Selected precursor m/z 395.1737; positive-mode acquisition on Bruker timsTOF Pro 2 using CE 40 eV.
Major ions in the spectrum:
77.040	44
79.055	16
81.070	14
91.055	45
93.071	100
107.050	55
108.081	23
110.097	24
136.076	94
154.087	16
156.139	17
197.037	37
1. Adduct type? [M+H]+
2. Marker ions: 107.050 = hydroxybenzyl, 91.055 = benzyl/tropylium, 77.040 = phenyl
3. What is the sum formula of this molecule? C20H27ClN2O4
4. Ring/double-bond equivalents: 8
5. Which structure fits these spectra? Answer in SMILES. CCOC1CC2(CCN(C(=O)NCCc3cc(Cl)c4c(c3)OCCO4)C2)C1
